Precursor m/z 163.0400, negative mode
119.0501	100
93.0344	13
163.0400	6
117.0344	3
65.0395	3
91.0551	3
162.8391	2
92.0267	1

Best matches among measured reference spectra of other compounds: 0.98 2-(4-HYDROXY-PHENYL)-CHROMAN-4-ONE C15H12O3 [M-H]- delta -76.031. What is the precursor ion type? [M-H]-. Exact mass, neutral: 164.0473. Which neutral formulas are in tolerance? C9H8O3 (-0.4 ppm), C7H10F2S (+0.9 ppm), C4H9ClN4O (+4.8 ppm). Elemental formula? C9H8O3. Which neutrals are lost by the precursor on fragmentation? CO2 (carbon dioxide) to 119.0501, CH2O2 (formic acid (or H2O + CO)) to 117.0344. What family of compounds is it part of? Hydroxycinnamic acids and derivatives. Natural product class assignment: Shikimates and Phenylpropanoids; Phenylpropanoids (C6-C3); Cinnamic acids and derivatives. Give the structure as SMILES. O=C(O)C=Cc1ccc(O)cc1. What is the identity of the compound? p-coumaric acid. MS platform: Orbitrap ID-X, MSn scans merged into one pseudo-MS2. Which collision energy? stepped or merged NCE 20/30/40/60.
